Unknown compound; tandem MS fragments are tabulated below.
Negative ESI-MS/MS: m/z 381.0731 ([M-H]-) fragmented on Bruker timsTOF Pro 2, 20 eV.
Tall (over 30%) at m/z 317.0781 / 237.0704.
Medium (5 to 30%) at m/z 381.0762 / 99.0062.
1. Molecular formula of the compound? C14H17F3N2O5S
2. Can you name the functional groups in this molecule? carboxylic acid, aniline nitrogen, sulfonamide, benzene ring, piperidine, trifluoromethyl
3. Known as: 5-sulfamoyl-2-[3-(2,2,2-trifluoroethoxy)piperidin-1-yl]benzoic acid
4. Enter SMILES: NS(=O)(=O)c1ccc(N2CCCC(OCC(F)(F)F)C2)c(C(=O)O)c1
